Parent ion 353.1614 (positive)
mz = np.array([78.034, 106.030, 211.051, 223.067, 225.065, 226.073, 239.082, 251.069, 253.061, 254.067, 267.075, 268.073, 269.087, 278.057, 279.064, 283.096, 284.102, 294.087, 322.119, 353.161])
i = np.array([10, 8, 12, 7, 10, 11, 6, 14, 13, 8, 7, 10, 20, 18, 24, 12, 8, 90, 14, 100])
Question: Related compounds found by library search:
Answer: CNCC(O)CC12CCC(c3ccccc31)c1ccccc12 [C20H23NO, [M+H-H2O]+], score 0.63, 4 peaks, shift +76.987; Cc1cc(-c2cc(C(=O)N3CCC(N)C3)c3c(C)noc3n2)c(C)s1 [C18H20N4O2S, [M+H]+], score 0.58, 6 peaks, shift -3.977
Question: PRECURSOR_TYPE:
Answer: [M+H]+
Question: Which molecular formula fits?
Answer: C19H20N4O3
Question: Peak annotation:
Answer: 322.119 C18H16N3O3+, 294.087 C16H12N3O3+, 278.057 C15H8N3O3+, 268.073 C14H10N3O3+, 253.061 C14H9N2O3+, 226.073 C13H10N2O2+, 225.065 C13H9N2O2+, 211.051 C12H7N2O2+
Question: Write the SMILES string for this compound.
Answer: COc1ccccc1-c1cc(C(=O)N2CCC(N)C2)c2c(C)noc2n1
Question: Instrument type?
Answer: Bruker timsTOF Pro 2
Question: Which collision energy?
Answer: stepped 20/40/60 eV
Question: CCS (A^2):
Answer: 185.6
